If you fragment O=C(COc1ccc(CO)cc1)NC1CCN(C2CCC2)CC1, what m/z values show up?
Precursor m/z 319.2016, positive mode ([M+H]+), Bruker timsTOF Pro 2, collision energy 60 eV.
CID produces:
(82.066,41) C5H8N+, (84.081,92) C5H10N+, (94.065,33) C6H8N+, (107.050,29) C7H7O+, (108.081,37) C7H10N+, (109.089,36) C7H11N+, (110.097,100) C7H12N+, (138.128,34) C9H16N+
CCS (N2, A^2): 181.8
